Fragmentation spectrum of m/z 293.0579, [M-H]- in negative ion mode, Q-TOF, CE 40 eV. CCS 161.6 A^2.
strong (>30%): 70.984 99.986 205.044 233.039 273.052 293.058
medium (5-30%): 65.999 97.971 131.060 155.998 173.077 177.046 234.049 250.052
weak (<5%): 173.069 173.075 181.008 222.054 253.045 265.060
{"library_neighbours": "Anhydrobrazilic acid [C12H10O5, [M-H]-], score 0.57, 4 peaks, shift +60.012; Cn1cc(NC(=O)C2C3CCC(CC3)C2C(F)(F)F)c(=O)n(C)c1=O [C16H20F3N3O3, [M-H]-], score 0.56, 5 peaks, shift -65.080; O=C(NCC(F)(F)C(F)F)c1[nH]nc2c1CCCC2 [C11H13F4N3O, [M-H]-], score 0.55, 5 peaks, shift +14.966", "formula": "C11H13F3N2O2S", "fragments": "273.052 C11H11F2N2O2S-, 233.039 C11H9N2O2S-, 205.044 C10H9N2OS-, 99.986 C3H2NOS-, 70.984 C2HNS-", "groups": "amide; pyrrolidine; thiazole; trifluoromethyl", "smiles": "CC1(C)C(C(F)(F)F)CCN1C(=O)c1csc(=O)[nH]1", "name": "4-[2,2-dimethyl-3-(trifluoromethyl)pyrrolidine-1-carbonyl]-2,3-dihydro-1,3-thiazol-2-one"}
